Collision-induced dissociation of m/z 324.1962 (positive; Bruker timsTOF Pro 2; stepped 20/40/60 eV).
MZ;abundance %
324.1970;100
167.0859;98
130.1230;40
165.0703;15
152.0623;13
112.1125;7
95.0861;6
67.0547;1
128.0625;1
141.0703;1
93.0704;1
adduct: [M+H]+
candidate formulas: C21H25NO2 (+1.2 ppm), C18H26FNO3 (-2.3 ppm), C17H21N7 (+9.5 ppm); 23 CHNOPSFCl formulas within 10 ppm
formula: C21H25NO2
fragments: 167.0859 C13H11+, 165.0703 C13H9+, 130.1230 C7H16NO+
groups: amide; alcohol; benzene ring; piperidine
smiles: CC1CC(CO)CCN1C(=O)Cc1ccc(-c2ccccc2)cc1
name: rac-2-{[1,1'-biphenyl]-4-yl}-1-[(2R,4R)-4-(hydroxymethyl)-2-methylpiperidin-1-yl]ethan-1-one
